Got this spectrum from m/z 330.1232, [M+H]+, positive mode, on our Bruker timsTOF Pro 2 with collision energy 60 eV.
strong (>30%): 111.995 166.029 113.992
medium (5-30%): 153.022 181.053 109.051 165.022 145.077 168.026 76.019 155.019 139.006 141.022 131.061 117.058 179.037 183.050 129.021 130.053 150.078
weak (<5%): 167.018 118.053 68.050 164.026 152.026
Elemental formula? C15H16ClN7
Best-matching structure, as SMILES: c1cnc(N2CCC(Nc3cc(C)nc4ncnn34)C2)c(Cl)c1
